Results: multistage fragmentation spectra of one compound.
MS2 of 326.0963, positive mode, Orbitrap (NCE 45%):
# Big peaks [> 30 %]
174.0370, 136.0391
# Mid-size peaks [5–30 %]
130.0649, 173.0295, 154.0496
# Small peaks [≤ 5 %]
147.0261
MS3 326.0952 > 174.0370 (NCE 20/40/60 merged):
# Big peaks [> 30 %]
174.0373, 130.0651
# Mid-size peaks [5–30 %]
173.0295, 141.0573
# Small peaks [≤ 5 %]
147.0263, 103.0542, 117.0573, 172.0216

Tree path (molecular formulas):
C17H16N3O2S+ -(C7H8N2O2)-> C10H8NS+
ADDUCT	[M+H]+
FORMULA	C17H15N3O2S
SMILES	COc1ncccc1C(=O)NCc1cccnc1-c1ccsc1
